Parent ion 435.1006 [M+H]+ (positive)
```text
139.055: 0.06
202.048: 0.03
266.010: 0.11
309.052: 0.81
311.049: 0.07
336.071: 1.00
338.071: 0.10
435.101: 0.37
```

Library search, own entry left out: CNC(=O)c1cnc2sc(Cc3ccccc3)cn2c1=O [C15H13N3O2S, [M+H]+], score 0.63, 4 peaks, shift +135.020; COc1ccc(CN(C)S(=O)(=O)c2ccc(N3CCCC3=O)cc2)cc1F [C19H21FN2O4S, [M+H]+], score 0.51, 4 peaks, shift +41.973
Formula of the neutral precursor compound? C18H18F4N2O4S
Fragmentation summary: 336.071 C16H15FNO4S+, 311.049 C16H11N2O3S+, 309.052 C11H12F3N2O3S+, 139.055 C8H8FO+
SMILES: N(C)(Cc1ccc(OC)c(F)c1)S(=O)(=O)c1ccc(C(=O)NCC(F)(F)F)cc1
Instrument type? Bruker timsTOF Pro 2
Collision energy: 20 eV
CCS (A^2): 185.1
